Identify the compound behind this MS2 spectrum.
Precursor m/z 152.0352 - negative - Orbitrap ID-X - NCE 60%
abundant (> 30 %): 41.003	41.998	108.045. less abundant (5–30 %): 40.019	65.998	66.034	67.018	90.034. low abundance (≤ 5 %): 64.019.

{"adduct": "[M-H]-", "neutral_mass": "153.0426", "precursor_ion": "C7H6NO3-", "fragments": "108.045 C6H6NO-; 90.034 C6H4N-; 66.034 C4H4N-; 64.019 C4H2N-; 41.998 CNO-", "neutral_losses": "CO2 (carbon dioxide) to 108.045", "diagnostic_ions": "41.998 = cyanate", "formula": "C7H7NO3", "rdbe": "5", "groups": "carboxylic acid; pyridine", "smiles": "Cc1cc(=O)[nH]cc1C(=O)O"}
